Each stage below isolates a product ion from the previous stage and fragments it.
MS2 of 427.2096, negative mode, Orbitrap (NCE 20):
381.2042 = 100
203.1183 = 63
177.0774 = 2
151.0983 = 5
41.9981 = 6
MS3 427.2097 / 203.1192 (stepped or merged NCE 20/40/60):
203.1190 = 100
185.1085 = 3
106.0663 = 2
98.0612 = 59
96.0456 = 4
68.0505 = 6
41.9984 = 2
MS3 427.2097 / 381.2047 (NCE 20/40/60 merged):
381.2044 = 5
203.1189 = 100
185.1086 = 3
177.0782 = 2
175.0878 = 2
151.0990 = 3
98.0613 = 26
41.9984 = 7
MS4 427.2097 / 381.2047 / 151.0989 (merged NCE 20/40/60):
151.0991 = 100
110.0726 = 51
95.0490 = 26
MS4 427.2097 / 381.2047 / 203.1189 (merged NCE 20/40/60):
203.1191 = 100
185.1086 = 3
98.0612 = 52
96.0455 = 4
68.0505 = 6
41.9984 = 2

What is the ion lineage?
C21H27N6O4-, minus C9H12N4O3 gives C12H15N2O-
C21H27N6O4-, minus CH2O2 gives C20H25N6O2-, minus C13H14N2O2 gives C7H11N4-
C21H27N6O4-, minus CH2O2 gives C20H25N6O2-, minus C8H10N4O gives C12H15N2O-
1. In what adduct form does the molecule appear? [M+HCOO]-
2. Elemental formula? C20H26N6O2
3. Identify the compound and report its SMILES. Cc1nnc2n1CC(NC(=O)Nc1cccc(CN3CCCCC3=O)c1)CC2
